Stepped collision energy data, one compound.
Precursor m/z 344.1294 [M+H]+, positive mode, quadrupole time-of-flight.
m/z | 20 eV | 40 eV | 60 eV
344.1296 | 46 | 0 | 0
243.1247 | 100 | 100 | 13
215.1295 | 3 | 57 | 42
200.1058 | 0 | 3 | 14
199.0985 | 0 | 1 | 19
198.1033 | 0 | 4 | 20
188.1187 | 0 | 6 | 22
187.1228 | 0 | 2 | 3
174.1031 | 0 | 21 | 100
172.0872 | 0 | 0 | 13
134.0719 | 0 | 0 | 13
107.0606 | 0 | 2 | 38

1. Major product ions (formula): 243.1247 C13H15N4O+; 215.1295 C12H15N4+; 199.0985 C11H11N4+; 198.1033 C12H12N3+; 172.0872 C10H10N3+; 134.0719 C7H8N3+; 107.0606 C6H7N2+
2. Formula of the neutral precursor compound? C15H17N7OS
3. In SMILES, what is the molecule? C(=O)(Cc1c(C)nn(-c2nc(C)cc(C)n2)c1C)Nc1nncs1
4. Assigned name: 2-[1-(4,6-dimethylpyrimidin-2-yl)-3,5-dimethyl-1H-pyrazol-4-yl]-N-(1,3,4-thiadiazol-2-yl)acetamide
